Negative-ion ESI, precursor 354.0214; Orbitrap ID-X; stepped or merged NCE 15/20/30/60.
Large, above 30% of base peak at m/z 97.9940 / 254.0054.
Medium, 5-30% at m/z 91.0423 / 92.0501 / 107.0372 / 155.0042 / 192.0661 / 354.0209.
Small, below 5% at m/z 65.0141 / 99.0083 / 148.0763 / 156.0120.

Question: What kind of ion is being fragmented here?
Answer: [M-H]-
Question: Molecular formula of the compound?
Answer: C13H13N3O5S2
Question: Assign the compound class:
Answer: Benzenesulfonamides
Question: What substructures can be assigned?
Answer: carboxylic acid, amide, sulfonamide, benzene ring, thiazole
Question: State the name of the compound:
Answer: succinylsulfathiazole
Question: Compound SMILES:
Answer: O=C(O)CCC(=O)Nc1ccc(S(=O)(=O)Nc2nccs2)cc1
